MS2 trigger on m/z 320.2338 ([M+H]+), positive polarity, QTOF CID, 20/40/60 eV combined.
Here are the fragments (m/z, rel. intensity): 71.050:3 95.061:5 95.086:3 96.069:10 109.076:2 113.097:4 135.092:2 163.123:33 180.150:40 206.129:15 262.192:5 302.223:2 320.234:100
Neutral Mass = 319.2260
Precursor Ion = C18H30N3O2+
Fragments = 206.129 C11H16N3O+, 180.150 C10H18N3+, 163.123 C10H15N2+
Formula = C18H29N3O2
Rdbe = 6
Groups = amide, piperidine, imidazole
Smiles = CCC1OCCCC1C(=O)N1CCC(Cc2nccn2C)CC1
